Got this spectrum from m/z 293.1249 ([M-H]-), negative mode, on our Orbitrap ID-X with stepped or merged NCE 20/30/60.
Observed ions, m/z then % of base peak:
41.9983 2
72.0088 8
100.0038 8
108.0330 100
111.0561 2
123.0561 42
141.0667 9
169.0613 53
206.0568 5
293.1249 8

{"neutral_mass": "294.1328", "precursor_ion": "C13H17N4O4-", "fragments": "169.0613 C7H9N2O3-; 123.0561 C6H7N2O-; 108.0330 C5H4N2O-", "formula": "C13H18N4O4", "rdbe": "7", "groups": "amide, methoxy, urea, pyridine, morpholine", "smiles": "COc1ccc(NC(=O)NCC(=O)N2CCOCC2)cn1"}
